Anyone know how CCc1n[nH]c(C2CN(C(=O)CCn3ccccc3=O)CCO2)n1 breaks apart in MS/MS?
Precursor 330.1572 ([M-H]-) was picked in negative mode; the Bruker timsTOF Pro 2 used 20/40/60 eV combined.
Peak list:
Masse 71.013, Int. 6 (C3H3O2-) / Masse 94.030, Int. 78 (C5H4NO-) / Masse 109.063, Int. 6 / Masse 138.068, Int. 8 (C6H8N3O-) / Masse 163.099, Int. 10 (C8H11N4-) / Masse 181.109, Int. 5 (C8H13N4O-) / Masse 235.120, Int. 100 (C11H15N4O2-)
Ion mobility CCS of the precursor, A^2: 177.4
